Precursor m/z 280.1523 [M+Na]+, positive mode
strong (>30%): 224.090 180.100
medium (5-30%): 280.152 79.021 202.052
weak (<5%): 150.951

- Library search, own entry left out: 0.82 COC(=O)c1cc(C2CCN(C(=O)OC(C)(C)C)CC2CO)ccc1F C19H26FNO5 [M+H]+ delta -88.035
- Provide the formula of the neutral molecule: C13H23NO4
- Molecular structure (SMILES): CCOC(=O)C1CCCN(C(=O)OC(C)(C)C)C1
- MS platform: Orbitrap ID-X
- CE: 20% (normalized)
